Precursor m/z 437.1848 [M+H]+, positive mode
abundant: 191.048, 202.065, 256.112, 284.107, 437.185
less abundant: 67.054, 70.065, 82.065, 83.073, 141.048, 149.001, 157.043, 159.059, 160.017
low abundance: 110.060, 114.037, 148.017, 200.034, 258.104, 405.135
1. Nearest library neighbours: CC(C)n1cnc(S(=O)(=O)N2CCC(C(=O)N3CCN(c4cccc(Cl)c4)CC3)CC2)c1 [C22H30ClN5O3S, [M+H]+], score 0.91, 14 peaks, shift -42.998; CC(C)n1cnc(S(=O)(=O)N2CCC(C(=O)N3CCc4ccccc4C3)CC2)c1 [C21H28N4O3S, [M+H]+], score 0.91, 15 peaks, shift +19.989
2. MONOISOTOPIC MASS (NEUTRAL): 436.1780
3. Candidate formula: C20H28N4O5S
4. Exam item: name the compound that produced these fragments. N-(3,5-DIMETHOXYPHENYL)-1-{[1-(PROPAN-2-YL)-1H-IMIDAZOL-4-YL]SULFONYL}PIPERIDINE-4-CARBOXAMIDE
5. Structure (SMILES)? n1(C(C)C)cnc(S(=O)(=O)N2CCC(C(=O)Nc3cc(OC)cc(OC)c3)CC2)c1
6. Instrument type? Orbitrap ID-X
7. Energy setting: stepped or merged NCE 20/30/60
